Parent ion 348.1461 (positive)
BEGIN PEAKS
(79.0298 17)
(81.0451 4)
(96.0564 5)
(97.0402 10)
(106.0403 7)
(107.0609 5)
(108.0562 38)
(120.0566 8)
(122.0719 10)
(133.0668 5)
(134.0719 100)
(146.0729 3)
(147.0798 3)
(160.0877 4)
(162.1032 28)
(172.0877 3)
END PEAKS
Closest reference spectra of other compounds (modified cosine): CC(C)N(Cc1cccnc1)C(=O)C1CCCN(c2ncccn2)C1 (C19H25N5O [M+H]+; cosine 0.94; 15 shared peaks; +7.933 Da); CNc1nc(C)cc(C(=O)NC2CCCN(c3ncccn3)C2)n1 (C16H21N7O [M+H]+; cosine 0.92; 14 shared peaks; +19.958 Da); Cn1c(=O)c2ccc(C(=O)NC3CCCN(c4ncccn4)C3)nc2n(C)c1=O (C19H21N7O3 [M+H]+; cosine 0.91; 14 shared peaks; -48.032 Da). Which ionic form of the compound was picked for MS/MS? [M+H]+. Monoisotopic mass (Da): 347.1382. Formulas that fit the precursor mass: C19H17N5O2 (+1.7 ppm), C9H24ClFN7O2P (-3.9 ppm), C11H21F4N5OS (-4.2 ppm), C19H22FNO2S (+9.5 ppm); 63 CHNOPSFCl formulas within 10 ppm. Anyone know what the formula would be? C19H17N5O2. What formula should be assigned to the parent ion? C19H18N5O2+. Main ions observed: 162.1032 C9H12N3+, 134.0719 C7H8N3+, 108.0562 C5H6N3+, 97.0402 C4H5N2O+, 79.0298 C4H3N2+. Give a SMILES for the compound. c1cnc(N2CCCC(c3nc(-c4cc5ccccc5o4)no3)C2)nc1. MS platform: Bruker timsTOF Pro 2. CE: 60 eV. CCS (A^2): 178.0.
